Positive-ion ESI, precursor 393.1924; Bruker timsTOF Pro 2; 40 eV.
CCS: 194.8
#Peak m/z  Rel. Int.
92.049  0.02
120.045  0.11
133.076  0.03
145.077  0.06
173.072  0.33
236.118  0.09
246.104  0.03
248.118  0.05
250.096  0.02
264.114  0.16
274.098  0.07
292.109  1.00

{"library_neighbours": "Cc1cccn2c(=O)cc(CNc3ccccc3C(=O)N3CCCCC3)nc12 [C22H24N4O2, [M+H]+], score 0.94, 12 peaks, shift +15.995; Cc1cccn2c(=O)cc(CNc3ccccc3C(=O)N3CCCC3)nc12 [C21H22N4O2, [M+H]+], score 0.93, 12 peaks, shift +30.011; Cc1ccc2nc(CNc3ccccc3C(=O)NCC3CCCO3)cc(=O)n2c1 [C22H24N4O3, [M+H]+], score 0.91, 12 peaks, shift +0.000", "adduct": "[M+H]+", "formula": "C22H24N4O3", "fragments": "292.109 C17H14N3O2+; 274.098 C17H12N3O+; 264.114 C16H14N3O+; 248.118 C16H14N3+; 236.118 C15H14N3+; 173.072 C10H9N2O+; 145.077 C9H9N2+; 120.045 C7H6NO+", "smiles": "Cc1cccn2c(=O)cc(CNc3ccccc3C(=O)NCC3CCCO3)nc12", "name": "2-[({9-methyl-4-oxo-4H-pyrido[1,2-a]pyrimidin-2-yl}methyl)amino]-N-[(oxolan-2-yl)methyl]benzamide"}
